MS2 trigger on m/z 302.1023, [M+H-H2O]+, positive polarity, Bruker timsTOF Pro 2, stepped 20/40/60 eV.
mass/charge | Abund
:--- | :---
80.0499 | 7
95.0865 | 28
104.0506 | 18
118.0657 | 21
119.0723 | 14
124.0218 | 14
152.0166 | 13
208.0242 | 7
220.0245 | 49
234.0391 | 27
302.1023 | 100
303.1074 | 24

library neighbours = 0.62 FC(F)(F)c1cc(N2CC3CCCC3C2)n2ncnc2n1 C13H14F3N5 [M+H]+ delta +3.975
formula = C14H19F2NO3S
fragments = 234.0391 C9H10F2NO2S+; 220.0245 C8H8F2NO2S+; 95.0865 C7H11+
rdbe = 5
smiles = O=S(=O)(c1ccccc1NCC(O)C1CCCC1)C(F)F
